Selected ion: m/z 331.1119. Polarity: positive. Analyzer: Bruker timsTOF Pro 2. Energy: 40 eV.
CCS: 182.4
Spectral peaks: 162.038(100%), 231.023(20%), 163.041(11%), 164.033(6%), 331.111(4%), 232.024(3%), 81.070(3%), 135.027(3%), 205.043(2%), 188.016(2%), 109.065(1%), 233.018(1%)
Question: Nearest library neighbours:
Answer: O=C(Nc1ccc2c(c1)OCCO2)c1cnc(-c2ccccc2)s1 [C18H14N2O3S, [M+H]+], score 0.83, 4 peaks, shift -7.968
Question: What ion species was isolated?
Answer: [M+H]+
Question: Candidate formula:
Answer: C17H18N2O3S
Question: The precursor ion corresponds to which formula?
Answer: C17H19N2O3S+
Question: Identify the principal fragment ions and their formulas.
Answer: 162.038 C9H8NS+
Question: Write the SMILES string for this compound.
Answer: O=C(NC1CCCCC1C(=O)O)c1cc(-c2ccccc2)ns1
